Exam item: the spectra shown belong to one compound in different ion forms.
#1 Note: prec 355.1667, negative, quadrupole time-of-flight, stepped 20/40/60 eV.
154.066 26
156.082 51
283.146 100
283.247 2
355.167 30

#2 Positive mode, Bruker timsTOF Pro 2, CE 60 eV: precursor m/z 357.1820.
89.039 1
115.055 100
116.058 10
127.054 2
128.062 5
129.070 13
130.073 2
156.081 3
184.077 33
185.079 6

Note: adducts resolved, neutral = 356.1740 from 355.1667 as [M-H]-; 356.1747 from 357.1820 as [M+H]+.
1. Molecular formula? C20H24N2O4
2. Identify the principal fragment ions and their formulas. from the [M+H]+ precursor, 184.077 C12H10NO+, 156.081 C11H10N+
3. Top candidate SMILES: Cn1c(C(=O)N(CCC(=O)O)C2CCOCC2)ccc1-c1ccccc1
